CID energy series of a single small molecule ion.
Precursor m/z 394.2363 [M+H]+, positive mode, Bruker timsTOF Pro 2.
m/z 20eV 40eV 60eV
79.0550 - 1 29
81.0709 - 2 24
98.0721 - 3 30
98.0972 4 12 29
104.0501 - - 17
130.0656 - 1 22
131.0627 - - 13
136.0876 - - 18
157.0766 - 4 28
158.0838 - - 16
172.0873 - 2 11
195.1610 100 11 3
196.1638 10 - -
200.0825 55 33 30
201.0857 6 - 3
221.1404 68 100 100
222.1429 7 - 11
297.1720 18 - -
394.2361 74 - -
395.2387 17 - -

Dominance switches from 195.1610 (C10H19N4+) to 221.1404 (C11H17N4O+) across the collision energy range.
Product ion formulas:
297.1720 C17H21N4O+; 221.1404 C11H17N4O+; 200.0825 C11H10N3O+; 195.1610 C10H19N4+; 172.0873 C10H10N3+; 158.0838 C10H10N2+; 157.0766 C10H9N2+; 136.0876 C7H10N3+
Molecular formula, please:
C21H27N7O
What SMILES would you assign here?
Cc1nc(C)n(CC2CCCN(C(=O)Nc3cn(-c4ccccc4)nc3C)C2)n1
